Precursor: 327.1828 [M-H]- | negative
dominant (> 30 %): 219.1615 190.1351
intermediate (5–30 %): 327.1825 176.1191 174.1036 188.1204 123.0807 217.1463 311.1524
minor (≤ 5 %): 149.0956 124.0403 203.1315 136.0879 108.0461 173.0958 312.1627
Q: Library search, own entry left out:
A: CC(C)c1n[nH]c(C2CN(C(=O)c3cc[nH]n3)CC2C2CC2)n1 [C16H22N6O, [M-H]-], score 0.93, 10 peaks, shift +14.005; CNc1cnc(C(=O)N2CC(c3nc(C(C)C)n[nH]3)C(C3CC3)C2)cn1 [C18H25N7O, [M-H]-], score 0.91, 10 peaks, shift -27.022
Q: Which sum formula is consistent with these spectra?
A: C18H24N4O2
Q: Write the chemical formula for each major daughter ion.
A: 219.1615 C12H19N4-, 190.1351 C11H16N3-, 188.1204 C11H14N3-, 176.1191 C10H14N3-, 174.1036 C10H12N3-
Q: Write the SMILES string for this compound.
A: Cc1occc1C(=O)N1CC(c2nc(C(C)C)n[nH]2)C(C2CC2)C1
Q: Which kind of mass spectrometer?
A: Bruker timsTOF Pro 2
Q: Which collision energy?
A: 40 eV
Q: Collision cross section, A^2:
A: 196.6
